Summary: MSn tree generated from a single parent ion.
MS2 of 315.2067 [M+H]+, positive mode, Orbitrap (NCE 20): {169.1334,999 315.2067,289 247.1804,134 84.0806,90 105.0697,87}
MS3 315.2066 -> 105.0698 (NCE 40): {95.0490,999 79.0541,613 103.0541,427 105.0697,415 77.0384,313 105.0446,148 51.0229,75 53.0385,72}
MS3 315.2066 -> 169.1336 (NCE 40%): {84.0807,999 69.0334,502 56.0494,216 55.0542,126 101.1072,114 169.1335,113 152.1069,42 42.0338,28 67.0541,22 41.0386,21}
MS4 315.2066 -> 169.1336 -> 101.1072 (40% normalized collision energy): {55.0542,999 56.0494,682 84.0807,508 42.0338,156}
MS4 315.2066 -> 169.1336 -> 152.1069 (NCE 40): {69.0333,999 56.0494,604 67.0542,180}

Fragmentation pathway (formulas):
C19H27N2O2+ -(C11H18N2O2)-> C8H9+
C19H27N2O2+ -(C10H10O)-> C9H17N2O+ -(C4H4O)-> C5H13N2+
C19H27N2O2+ -(C10H10O)-> C9H17N2O+ -(H3N)-> C9H14NO+
Formula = C19H26N2O2
Smiles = CC(CC(=O)N1CCC(NC(=O)C2CC2)CC1)c1ccccc1
